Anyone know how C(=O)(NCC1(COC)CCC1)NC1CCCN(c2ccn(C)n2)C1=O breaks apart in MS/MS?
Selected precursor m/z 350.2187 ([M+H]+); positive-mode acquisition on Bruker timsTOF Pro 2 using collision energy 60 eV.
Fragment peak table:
98.0723 = 115 C4H8N3+,
108.0566 = 157 C5H6N3+,
110.0724 = 35 C5H8N3+,
135.0797 = 26,
148.0877 = 69 C8H10N3+,
150.1034 = 999 C8H12N3+,
177.1146 = 195 C9H13N4+,
178.0983 = 22 C9H12N3O+
CCS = 189.3
